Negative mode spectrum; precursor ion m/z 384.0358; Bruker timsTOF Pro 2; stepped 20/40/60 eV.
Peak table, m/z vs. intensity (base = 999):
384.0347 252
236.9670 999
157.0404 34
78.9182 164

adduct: [M-H]-
neutral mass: 385.0426
formula: C18H16BrN3O2
fragments: 236.9670 C9H6BrN2O-; 157.0404 C9H5N2O-; 78.9182 Br-
rdbe: 12
smiles: O=C(Cc1nc2ccc(Br)cc2c(=O)[nH]1)NCCc1ccccc1
name: 2-(6-bromo-4-oxo-3,4-dihydroquinazolin-2-yl)-N-(2-phenylethyl)acetamide
